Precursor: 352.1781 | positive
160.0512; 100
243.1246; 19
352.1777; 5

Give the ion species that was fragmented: [M+H]+. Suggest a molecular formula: C19H21N5O2. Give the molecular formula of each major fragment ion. 243.1246 C13H15N4O+, 160.0512 C8H6N3O+. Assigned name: 3-methyl-2-[(1-{5-methylpyrazolo[1,5-a]pyrimidine-3-carbonyl}piperidin-4-yl)oxy]pyridine. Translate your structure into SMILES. Cc1ccn2ncc(C(=O)N3CCC(Oc4ncccc4C)CC3)c2n1. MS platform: Bruker timsTOF Pro 2. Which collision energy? 20 eV. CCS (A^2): 187.8.
